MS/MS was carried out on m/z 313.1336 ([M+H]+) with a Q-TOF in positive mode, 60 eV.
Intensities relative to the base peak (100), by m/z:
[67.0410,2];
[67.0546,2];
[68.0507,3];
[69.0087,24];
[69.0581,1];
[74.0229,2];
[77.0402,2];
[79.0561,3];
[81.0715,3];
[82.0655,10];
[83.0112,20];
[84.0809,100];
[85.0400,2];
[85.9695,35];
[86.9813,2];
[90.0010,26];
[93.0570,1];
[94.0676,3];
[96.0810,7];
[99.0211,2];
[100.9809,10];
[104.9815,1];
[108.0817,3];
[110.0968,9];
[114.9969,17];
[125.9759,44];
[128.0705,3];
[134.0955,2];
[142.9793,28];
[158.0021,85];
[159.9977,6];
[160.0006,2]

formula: C13H20N4O3S
groups: methoxy, urea, piperidine
smiles: COc1nnc(NC(=O)N2CCC(OC3CCC3)CC2)s1
